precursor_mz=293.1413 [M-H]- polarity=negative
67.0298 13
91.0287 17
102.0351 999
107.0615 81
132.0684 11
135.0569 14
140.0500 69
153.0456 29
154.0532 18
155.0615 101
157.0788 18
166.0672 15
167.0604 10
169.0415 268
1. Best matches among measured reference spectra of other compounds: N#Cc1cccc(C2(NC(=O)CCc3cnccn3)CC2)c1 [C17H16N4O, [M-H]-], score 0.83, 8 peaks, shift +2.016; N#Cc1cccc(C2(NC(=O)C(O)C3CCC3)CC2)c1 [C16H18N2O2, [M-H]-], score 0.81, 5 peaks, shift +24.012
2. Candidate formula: C17H18N4O
3. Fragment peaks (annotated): 169.0415 C10H5N2O-, 155.0615 C10H7N2-, 102.0351 C7H4N-
4. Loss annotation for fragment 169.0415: C7H12N2
5. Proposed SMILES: CC(Cc1cnc[nH]1)C(=O)NC1(c2cccc(C#N)c2)CC1
6. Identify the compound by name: N-[1-(3-cyanophenyl)cyclopropyl]-3-(1H-imidazol-5-yl)-2-methylpropanamide
7. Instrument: Bruker timsTOF Pro 2
8. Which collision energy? 60 eV
9. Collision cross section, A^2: 173.5
